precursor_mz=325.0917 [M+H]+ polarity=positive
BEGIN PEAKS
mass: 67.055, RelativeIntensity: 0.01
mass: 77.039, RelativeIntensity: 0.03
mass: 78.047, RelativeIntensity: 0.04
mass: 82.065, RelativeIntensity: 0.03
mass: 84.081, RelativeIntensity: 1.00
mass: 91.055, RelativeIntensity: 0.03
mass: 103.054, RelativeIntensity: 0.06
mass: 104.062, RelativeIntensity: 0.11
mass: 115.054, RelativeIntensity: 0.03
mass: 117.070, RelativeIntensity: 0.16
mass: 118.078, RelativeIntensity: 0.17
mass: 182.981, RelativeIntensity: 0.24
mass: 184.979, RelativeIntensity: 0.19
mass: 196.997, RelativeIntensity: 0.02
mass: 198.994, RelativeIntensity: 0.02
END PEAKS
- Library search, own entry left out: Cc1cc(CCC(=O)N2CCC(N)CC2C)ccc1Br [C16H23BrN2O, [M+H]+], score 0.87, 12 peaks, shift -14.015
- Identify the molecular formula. C15H21BrN2O
- Can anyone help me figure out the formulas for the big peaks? 182.981 C8H8Br+; 118.078 C9H10+; 117.070 C9H9+; 115.054 C9H7+; 104.062 C8H8+; 103.054 C8H7+; 84.081 C5H10N+; 82.065 C5H8N+
- Predicted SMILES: Cc1cc(CCC(=O)N2CCCC(N)C2)ccc1Br
- MS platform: Bruker timsTOF Pro 2
- CE: 60 eV
- Collision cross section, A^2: 162.6
